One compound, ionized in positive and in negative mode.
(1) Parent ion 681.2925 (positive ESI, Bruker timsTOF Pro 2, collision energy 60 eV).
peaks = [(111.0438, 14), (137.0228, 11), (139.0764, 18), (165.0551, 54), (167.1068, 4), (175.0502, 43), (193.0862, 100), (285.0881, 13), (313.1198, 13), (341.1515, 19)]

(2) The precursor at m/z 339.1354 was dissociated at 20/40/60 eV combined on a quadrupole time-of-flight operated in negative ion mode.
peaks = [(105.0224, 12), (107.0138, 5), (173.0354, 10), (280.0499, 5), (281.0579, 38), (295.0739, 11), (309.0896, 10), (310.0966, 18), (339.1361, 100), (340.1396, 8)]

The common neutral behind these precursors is 340.1426 from 681.2925 as [2M+H]+; 340.1427 from 339.1354 as [M-H]-.
Give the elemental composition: C19H20N2O4
Which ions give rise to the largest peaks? from the [2M+H]+ precursor, 341.1515 C19H21N2O4+; 193.0862 C11H13O3+; 175.0502 C9H7N2O2+; 165.0551 C9H9O3+; 139.0764 C8H11O2+
Structure, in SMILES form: CCOc1ccc(C(=O)Nc2ccc3c(c2)C(=O)NC3)cc1OCC
Any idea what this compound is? 3,4-diethoxy-N-(3-oxo-2,3-dihydro-1H-isoindol-5-yl)benzamide
